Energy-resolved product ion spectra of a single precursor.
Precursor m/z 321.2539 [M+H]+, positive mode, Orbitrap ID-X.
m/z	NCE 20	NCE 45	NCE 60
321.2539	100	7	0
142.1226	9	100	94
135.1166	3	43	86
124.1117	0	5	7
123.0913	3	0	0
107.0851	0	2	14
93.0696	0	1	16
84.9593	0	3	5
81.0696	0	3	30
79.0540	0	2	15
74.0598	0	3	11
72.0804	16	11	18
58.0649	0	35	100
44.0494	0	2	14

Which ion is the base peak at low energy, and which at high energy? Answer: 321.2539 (C19H33N2O2+) and 58.0649 (C3H8N+), respectively.
Fragments	142.1226 C8H16NO+; 135.1166 C10H15+; 107.0851 C8H11+; 93.0696 C7H9+; 81.0696 C6H9+; 79.0540 C6H7+; 74.0598 C3H8NO+; 72.0804 C4H10N+
Formula	C19H32N2O2
Smiles	CN(CC(=O)NC12CC3CC(CC(C3)C1)C2)CC1CCCC1O
